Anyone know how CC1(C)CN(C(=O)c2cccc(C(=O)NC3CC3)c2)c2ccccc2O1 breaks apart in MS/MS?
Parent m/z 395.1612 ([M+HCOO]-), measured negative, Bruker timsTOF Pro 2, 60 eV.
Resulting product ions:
Large, >30%: 134.0248 [C7H4NO2-]. Medium, 5-30%: 107.0368 211.0639 [C13H9NO2-] 162.0936 [C10H12NO-] 132.0466 [C8H6NO-] 166.0662 [C12H8N-].
Ion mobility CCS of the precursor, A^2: 195.1
